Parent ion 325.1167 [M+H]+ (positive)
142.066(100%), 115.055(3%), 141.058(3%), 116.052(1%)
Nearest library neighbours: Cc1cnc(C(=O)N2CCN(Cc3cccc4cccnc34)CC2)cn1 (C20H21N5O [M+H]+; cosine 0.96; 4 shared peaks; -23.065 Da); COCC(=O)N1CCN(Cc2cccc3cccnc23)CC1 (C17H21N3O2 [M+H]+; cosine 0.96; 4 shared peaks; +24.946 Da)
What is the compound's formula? C16H15F3N2O2
State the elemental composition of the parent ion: C16H16F3N2O2+
What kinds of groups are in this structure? carboxylic acid; tertiary amine; benzene ring; pyridine; pyrrolidine; trifluoromethyl
Which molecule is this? (3S,4S)-1-[(quinolin-8-yl)methyl]-4-(trifluoromethyl)pyrrolidine-3-carboxylic acid
What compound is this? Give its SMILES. O=C(O)C1CN(Cc2cccc3cccnc23)CC1C(F)(F)F
Instrument: Bruker timsTOF Pro 2
Energy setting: 40 eV
Collision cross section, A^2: 163.7
